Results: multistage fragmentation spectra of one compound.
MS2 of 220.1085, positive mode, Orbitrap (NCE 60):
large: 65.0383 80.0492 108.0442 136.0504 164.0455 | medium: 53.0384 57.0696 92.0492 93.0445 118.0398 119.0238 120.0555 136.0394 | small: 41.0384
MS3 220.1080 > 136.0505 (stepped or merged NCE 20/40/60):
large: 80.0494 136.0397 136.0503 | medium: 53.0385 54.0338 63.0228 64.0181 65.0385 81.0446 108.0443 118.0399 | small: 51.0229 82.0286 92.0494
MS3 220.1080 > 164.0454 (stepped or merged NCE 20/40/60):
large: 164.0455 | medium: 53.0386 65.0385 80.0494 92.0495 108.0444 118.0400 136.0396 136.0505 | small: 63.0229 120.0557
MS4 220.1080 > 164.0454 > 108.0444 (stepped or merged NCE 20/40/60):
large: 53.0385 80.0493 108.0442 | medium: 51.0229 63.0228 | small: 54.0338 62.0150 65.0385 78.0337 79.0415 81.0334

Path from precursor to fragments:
C11H14N3O2+ -(C5H8O)-> C6H6N3O+
C11H14N3O2+ -(C4H8)-> C7H6N3O2+ -(CN2O)-> C6H6NO+
How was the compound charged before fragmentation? [M+H]+. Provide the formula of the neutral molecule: C11H13N3O2. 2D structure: CC(C)Cn1ncc2cc(C(=O)O)cnc21.
